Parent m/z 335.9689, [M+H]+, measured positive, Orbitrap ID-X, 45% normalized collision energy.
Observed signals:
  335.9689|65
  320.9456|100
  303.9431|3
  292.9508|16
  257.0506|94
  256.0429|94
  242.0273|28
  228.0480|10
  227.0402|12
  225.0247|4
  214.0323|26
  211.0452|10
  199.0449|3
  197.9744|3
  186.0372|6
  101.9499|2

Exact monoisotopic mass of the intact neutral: 334.9616
Assign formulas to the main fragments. 320.9456 C13H8BrNO2S+, 257.0506 C14H11NO2S+, 256.0429 C14H10NO2S+
Label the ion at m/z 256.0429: C14H10NO2S+
Parent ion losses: CH3 (a methyl radical) to 320.9456; Br (a bromine radical) to 257.0506; BrH (hydrogen bromide) to 256.0429
Proposed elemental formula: C14H10BrNO2S
Structural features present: phenol, methoxy, benzene ring, thiazole, aryl bromide
Best-matching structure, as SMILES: COc1cc(-c2nc3ccccc3s2)cc(Br)c1O
